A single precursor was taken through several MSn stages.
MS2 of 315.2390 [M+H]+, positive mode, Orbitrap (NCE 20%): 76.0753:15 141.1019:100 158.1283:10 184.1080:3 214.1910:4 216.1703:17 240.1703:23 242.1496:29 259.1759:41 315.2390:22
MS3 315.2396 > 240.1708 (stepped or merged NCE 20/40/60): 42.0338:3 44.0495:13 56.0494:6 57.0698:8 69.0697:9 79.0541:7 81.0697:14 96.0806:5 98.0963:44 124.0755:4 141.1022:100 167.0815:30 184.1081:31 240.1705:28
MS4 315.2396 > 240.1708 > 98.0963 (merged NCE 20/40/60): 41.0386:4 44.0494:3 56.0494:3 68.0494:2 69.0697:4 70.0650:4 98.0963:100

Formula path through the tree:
C15H31N4O3+ -(C3H9NO)-> C12H22N3O2+ -(C6H10N2O2)-> C6H12N+
What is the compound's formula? C15H30N4O3
What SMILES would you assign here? COCCNC(=O)NCC1CCN(C(=O)NC(C)(C)C)CC1
